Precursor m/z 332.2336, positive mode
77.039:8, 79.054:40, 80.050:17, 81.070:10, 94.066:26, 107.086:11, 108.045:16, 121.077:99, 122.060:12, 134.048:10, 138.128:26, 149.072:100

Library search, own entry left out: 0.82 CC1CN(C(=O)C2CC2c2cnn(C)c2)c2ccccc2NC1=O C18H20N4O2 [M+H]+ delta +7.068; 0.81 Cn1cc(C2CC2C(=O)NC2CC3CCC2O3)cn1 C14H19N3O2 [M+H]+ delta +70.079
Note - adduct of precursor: [M+H]+
Calculate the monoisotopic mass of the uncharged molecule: 331.2260
Formula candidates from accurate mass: C19H29N3O2 (+1.0 ppm), C18H34ClNO2 (-4.5 ppm), C15H25N9 (+9.2 ppm); 13 CHNOPSFCl formulas within 10 ppm
Molecular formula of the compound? C19H29N3O2
Resolved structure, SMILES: CCOC1CC(N(C)C(=O)C2CC2c2cnn(C)c2)C12CCCC2
Instrument: Bruker timsTOF Pro 2
Which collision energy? 40 eV
Collision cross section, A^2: 185.6
